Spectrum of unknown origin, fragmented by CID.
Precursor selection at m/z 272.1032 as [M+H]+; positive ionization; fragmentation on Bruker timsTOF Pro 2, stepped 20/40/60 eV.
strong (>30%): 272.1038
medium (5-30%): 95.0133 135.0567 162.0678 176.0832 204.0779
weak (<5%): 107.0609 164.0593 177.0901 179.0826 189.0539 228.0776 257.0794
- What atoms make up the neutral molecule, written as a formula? C14H13N3O3
- SMILES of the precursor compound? Cn1c(=O)n(C)c2cc(NC(=O)c3ccco3)ccc21
